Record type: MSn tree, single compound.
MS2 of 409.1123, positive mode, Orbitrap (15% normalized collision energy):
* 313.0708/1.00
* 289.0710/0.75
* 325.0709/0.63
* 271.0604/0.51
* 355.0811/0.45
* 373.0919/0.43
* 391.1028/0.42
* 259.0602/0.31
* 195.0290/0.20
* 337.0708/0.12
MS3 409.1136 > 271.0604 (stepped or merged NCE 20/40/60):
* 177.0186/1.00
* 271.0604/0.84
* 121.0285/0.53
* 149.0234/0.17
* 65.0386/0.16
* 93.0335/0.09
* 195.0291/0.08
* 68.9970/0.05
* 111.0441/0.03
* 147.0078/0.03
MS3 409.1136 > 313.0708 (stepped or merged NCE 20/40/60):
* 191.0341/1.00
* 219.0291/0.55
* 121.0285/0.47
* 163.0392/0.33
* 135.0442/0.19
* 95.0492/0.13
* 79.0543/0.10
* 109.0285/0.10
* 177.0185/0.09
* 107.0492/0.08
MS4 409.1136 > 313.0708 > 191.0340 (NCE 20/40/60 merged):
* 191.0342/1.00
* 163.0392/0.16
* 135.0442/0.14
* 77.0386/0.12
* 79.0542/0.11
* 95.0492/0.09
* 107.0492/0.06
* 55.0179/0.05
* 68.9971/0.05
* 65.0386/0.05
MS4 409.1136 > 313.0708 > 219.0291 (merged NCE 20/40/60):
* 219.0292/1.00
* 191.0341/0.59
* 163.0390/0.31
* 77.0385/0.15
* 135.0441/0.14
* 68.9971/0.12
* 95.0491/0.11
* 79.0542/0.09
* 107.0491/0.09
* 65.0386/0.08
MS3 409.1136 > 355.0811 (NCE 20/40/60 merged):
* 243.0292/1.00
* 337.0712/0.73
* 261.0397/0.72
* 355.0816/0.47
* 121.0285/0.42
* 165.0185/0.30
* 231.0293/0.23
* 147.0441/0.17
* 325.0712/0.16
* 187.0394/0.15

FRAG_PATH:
C19H21O10+ -(C4H10O5)-> C15H11O5+
C19H21O10+ -(C2H8O4)-> C17H13O6+ -(C7H6O2)-> C10H7O4+
C19H21O10+ -(C2H8O4)-> C17H13O6+ -(C6H6O)-> C11H7O5+
C19H21O10+ -(H6O3)-> C19H15O7+
Adduct	[M+H]+
Formula	C19H20O10
Class	Carbohydrates and carbohydrate conjugates
Np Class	Polyketides; Phloroglucinols; Acyl phloroglucinols
Name	Iriflophenone 3-C-glucoside
Smiles	O=C(c1ccc(O)cc1)c1c(O)cc(O)c(C2OC(CO)C(O)C(O)C2O)c1O
Reported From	Aquilaria sinensis
